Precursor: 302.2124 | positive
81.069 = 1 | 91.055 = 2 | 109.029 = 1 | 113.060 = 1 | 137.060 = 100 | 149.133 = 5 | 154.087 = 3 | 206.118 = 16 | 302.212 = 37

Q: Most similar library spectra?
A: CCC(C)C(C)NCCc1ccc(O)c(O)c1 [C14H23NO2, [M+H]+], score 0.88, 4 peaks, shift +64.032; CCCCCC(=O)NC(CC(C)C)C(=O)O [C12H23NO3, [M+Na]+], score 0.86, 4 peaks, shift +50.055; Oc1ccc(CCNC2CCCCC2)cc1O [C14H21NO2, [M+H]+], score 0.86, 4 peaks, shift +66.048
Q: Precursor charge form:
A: [M+H-H2O]+
Q: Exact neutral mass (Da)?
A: 319.2147
Q: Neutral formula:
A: C19H29NO3
Q: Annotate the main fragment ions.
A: 206.118 C12H16NO2+, 149.133 C11H17+, 137.060 C8H9O2+
Q: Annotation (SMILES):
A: C1(C2CCCN2C(=O)c2ccoc2CCC)CCCCC1(C)O
Q: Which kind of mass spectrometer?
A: Bruker timsTOF Pro 2
Q: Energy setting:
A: 20 eV
Q: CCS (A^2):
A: 177.8
